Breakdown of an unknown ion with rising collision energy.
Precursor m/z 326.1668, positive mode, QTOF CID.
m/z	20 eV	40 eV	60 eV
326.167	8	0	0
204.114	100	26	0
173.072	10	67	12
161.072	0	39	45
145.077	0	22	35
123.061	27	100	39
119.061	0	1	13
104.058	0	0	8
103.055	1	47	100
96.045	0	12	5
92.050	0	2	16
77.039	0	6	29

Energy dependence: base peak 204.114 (C11H14N3O+) at low CE -> 103.055 (C8H7+) at high CE.
Question: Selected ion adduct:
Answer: [M+H]+
Question: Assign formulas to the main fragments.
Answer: 204.114 C11H14N3O+; 173.072 C10H9N2O+; 161.072 C9H9N2O+; 123.061 C8H8F+; 119.061 C7H7N2+; 103.055 C8H7+
Question: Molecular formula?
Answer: C19H20FN3O
Question: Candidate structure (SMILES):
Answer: Cc1cccn2c(=O)cc(CN(C)C(C)c3ccc(F)cc3)nc12
